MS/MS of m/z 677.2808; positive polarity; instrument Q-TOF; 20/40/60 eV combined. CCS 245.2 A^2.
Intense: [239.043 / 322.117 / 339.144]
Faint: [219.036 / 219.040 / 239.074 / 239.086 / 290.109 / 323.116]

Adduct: [2M+H]+
Formula: C16H17F3N4O
Smiles: n1(-c2cccc(C(=O)N3CCC(N)CC3)c2)nccc1C(F)(F)F
Name: 1-{3-[5-(trifluoromethyl)-1H-pyrazol-1-yl]benzoyl}piperidin-4-amine
